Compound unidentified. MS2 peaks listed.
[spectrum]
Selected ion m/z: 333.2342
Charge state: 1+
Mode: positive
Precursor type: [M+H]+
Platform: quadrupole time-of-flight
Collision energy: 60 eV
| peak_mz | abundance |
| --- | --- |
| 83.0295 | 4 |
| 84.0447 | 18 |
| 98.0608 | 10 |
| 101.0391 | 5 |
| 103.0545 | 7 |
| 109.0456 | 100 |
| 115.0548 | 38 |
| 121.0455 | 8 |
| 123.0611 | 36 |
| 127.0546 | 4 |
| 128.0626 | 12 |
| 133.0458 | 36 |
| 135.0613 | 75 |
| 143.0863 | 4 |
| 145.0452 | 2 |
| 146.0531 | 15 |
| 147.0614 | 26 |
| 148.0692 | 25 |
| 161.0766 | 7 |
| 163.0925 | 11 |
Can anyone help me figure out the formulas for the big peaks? 148.0692 C10H9F+, 147.0614 C10H8F+, 146.0531 C10H7F+, 135.0613 C9H8F+, 133.0458 C9H6F+, 123.0611 C8H8F+, 109.0456 C7H6F+, 84.0447 C4H6NO+. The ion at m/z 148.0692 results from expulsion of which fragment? C10H21N2O. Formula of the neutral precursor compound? C20H29FN2O. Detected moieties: lactam; secondary amine; benzene ring; aryl fluoride. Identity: (5R,6S)-6-tert-butyl-5-{[3-(4-fluorophenyl)-3-methylcyclobutyl]amino}piperidin-2-one. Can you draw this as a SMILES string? C1(NC2CCC(=O)NC2C(C)(C)C)CC(C)(c2ccc(F)cc2)C1.
